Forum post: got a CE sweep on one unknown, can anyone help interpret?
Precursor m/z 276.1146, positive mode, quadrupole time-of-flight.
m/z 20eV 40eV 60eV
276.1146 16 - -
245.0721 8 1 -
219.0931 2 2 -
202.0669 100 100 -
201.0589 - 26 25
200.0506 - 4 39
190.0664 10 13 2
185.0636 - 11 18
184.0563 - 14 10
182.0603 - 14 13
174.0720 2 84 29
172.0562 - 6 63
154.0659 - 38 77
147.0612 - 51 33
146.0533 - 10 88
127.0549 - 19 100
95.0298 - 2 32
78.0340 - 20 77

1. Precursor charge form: [M+H]+
2. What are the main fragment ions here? 202.0669 C12H9FNO+; 201.0589 C12H8FNO+; 200.0506 C12H7FNO+; 190.0664 C11H9FNO+; 185.0636 C12H8FN+; 184.0563 C12H7FN+; 182.0603 C12H8NO+; 174.0720 C11H9FN+
3. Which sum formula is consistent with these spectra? C14H14FN3O2
4. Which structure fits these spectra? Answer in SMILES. CNC(=O)NCc1cccnc1Oc1cccc(F)c1
5. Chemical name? 1-{[2-(3-fluorophenoxy)pyridin-3-yl]methyl}-3-methylurea
